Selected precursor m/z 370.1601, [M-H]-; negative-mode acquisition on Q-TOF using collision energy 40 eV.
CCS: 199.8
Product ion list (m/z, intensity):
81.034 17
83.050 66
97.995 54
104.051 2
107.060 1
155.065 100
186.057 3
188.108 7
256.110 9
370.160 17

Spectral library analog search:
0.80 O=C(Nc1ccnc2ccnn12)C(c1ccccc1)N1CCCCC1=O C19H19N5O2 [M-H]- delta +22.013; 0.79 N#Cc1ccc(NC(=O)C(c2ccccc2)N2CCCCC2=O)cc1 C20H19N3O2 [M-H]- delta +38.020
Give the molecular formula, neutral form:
C20H25N3O2S
Structure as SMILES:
CC(C)(C)c1cnc(NC(=O)C(c2ccccc2)N2CCCCC2=O)s1
